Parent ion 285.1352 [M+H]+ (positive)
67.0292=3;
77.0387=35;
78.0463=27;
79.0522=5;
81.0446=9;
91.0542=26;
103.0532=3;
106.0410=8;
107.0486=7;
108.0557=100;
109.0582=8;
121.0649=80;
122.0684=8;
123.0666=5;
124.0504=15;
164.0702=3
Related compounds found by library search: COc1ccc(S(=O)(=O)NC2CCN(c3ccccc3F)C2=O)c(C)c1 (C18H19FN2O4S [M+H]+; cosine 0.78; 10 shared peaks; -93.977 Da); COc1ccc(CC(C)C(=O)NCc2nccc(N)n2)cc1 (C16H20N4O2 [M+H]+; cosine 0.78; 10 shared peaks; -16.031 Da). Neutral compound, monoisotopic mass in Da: 284.1273. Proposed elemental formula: C15H16N4O2. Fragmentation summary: 121.0649 C8H9O+; 78.0463 C6H6+; 77.0387 C6H5+. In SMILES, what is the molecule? COc1ccc(CCc2nc(-c3cnn(C)c3)no2)cc1. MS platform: Bruker timsTOF Pro 2. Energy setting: 60 eV. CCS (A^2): 174.8.
